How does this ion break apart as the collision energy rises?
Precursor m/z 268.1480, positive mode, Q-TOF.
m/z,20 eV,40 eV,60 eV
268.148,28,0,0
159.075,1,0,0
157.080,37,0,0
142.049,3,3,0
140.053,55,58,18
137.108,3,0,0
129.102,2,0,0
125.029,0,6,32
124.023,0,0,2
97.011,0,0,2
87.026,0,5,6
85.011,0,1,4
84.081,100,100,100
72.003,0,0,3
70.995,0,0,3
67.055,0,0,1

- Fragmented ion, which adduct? [M+H]+
- What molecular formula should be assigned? C13H21N3OS
- Structure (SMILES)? CCc1cnc(C(C)NC(=O)C2CCCCN2)s1
- Identity: (2S)-N-[1-(5-ethyl-1,3-thiazol-2-yl)ethyl]piperidine-2-carboxamide
